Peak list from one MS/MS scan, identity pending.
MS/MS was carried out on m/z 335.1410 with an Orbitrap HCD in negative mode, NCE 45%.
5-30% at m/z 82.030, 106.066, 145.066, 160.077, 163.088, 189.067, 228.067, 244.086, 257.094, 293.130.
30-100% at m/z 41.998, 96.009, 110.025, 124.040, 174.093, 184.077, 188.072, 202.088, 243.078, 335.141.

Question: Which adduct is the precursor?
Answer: [M-H]-
Question: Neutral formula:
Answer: C20H20N2O3
Question: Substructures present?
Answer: amide, imide, benzene ring
Question: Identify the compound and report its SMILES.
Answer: Cc1cccc(NC(=O)CN2C(=O)C3C4C=CC(C5CC45)C3C2=O)c1
